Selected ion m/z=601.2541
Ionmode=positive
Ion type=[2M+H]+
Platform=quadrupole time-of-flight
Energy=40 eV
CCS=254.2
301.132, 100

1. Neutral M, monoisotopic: 300.1222
2. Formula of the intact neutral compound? C15H16N4O3
3. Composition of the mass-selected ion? C30H33N8O6+
4. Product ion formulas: 301.132 C15H17N4O3+
